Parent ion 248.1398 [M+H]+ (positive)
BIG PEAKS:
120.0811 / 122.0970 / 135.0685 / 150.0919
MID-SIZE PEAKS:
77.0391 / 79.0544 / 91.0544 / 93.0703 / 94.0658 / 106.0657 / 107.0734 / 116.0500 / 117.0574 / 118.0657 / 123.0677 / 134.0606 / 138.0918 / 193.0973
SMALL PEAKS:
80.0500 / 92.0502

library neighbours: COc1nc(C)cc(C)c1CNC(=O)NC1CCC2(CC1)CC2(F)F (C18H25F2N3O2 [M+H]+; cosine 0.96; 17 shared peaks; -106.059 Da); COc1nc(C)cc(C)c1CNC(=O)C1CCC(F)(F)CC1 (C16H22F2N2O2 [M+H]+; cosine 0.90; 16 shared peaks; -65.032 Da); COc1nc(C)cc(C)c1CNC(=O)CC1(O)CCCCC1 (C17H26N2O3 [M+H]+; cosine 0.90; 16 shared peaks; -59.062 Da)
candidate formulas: C13H17N3O2 (+1.8 ppm), C10H18FN3O3 (-2.8 ppm), C8H18ClN7 (+5.3 ppm); 6 CHNOPSFCl formulas within 10 ppm
formula: C13H17N3O2
fragments: 150.0919 C9H12NO+, 135.0685 C8H9NO+, 122.0970 C8H12N+, 120.0811 C8H10N+, 107.0734 C7H9N+
smiles: C#CCNC(=O)NCc1c(C)cc(C)nc1OC
instrument: Bruker timsTOF Pro 2
collision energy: 40 eV
ccs: 156.3
